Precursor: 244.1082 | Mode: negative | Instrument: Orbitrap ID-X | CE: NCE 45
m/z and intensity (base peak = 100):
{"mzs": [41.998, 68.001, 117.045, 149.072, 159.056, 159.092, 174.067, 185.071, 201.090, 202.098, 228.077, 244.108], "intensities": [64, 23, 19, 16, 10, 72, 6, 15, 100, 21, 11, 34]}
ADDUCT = [M-H]-
FORMULA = C13H15N3O2
SMILES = CC(=O)Nc1ccc(C2=NNC(=O)CC2C)cc1
